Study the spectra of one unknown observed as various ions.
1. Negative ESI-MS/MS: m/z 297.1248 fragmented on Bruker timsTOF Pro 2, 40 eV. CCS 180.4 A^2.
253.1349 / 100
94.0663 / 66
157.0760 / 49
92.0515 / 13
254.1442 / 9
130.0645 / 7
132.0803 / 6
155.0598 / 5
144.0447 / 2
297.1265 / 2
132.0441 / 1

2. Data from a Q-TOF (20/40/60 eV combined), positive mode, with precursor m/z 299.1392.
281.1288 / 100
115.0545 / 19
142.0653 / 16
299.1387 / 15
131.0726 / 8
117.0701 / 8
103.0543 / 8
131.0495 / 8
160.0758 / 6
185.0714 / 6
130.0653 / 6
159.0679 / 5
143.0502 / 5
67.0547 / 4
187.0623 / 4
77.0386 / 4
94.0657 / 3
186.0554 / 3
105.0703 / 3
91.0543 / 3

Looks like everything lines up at 298.1321 from 297.1248 as [M-H]-; 298.1319 from 299.1392 as [M+H]+ neutral.
What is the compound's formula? C17H18N2O3. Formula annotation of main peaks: from the [M+H]+ precursor, 281.1288 C17H17N2O2+, 142.0653 C10H8N+, 131.0726 C9H9N+, 117.0701 C9H9+, 115.0545 C9H7+. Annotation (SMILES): N#CC1(C(=O)N2CCc3ccc(C(=O)O)cc3C2)CCCC1.
